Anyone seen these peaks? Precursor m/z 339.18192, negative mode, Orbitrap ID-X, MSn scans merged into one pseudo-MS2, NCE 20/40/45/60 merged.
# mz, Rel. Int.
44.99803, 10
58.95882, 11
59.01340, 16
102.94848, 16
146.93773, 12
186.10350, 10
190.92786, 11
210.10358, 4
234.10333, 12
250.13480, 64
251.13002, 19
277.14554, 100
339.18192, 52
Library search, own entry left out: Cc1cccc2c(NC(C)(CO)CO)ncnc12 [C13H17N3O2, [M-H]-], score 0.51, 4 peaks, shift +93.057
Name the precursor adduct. [M-H]-
Q: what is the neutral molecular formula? C19H24N4O2
Determine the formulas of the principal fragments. 277.14554 C17H17N4-; 251.13002 C15H15N4-; 250.13480 C16H16N3-
Top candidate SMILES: CCc1nn2c(NCCOCCO)cc(C)nc2c1-c1ccccc1
Substance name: 2-(2-((2-ethyl-5-methyl-3-phenylpyrazolo[1,5-a]pyrimidin-7-yl)amino)ethoxy)ethanol
